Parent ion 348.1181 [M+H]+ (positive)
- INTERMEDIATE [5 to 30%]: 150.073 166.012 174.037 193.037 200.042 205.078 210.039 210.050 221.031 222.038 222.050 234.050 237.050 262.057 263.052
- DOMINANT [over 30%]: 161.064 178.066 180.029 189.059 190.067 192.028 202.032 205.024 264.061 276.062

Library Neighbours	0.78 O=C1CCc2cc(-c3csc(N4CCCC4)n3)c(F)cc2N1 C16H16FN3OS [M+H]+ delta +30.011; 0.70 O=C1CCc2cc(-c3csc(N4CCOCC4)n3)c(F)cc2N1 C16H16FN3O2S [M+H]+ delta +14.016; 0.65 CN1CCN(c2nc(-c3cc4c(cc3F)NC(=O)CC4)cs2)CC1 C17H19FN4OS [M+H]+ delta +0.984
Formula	C17H18FN3O2S
Precursor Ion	C17H19FN3O2S+
Rdbe	10
Smiles	O=C1CCc2cc(-c3csc(NCC4CCCO4)n3)c(F)cc2N1
Instrument	Bruker timsTOF Pro 2
Collision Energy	60 eV
Ccs	182.2
